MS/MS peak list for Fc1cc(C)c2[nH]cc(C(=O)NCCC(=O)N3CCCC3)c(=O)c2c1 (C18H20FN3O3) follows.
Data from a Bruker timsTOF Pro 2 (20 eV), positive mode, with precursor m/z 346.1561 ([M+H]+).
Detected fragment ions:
126.0924 [28]
143.1187 [83]
204.0464 [70]
221.0722 [38]
231.0689 [21]
233.0727 [157]
275.0829 [999]
346.1565 [338]
